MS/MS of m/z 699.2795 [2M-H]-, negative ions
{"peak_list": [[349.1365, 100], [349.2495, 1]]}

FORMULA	C21H19FN2O2
INSTRUMENT	Bruker timsTOF Pro 2
COLLISION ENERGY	20 eV
CCS	258.3
